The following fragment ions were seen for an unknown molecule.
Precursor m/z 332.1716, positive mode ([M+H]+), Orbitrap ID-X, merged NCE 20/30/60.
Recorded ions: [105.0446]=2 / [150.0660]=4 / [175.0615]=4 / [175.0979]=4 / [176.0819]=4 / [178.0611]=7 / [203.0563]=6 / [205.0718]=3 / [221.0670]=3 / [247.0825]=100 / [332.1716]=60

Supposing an [M+H]+ ion, M works out to 332.1716 - 1.0073 = 331.1643 Da.
Mass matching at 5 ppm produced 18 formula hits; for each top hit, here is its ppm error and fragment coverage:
C12H26FNO8 +0.2 ppm, 77%
C14H23F2N5S +0.3 ppm, 79%
C16H21N5O3 -0.4 ppm, 100%
C16H29NO2S2 +1.1 ppm, 79%
C8H23ClFN9O2 -1.2 ppm, 79%
Discriminating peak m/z 175.0615: C16H21N5O3 explains as C8H7N4O+; C14H23F2N5S has no candidate.
Given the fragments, C16H21N5O3 is the most plausible formula (-0.4 ppm; RDBE 9).
Interpreting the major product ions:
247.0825 C11H11N4O3+, loss of piperidine (C5H11N)
205.0718 C9H9N4O2+, loss of C7H13NO
203.0563 C9H7N4O2+, loss of C7H15NO
175.0615 C8H7N4O+, loss of C8H15NO2
Fragments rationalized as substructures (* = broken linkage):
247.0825 *CCn1c(=O)c2c(nc3oc(C)cn32)n(C)c1=O
Record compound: 1,7-dimethyl-3-(2-(piperidin-1-yl)ethyl)oxazolo[2,3-f]purine-2,4(1H,3H)-dione [C16H21N5O3] Cc1cn2c(nc3c2c(=O)n(CCN2CCCCC2)c(=O)n3C)o1
